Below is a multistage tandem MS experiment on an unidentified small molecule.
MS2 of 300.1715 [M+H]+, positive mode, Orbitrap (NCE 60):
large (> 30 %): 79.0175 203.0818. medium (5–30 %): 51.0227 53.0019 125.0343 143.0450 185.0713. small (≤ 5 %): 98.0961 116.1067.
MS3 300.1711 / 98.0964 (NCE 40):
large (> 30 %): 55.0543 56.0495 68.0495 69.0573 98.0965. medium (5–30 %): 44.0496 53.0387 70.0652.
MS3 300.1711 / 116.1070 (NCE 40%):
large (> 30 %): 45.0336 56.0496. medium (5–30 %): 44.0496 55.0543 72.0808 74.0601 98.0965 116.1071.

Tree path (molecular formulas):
C17H22N3O2+, minus C11H10N2O2 gives C6H12N+
C17H22N3O2+, minus C11H8N2O gives C6H14NO+
{"formula": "C17H21N3O2", "smiles": "CCC1CN(C(=O)c2cc(Cc3ccccc3)[nH]n2)CCO1"}
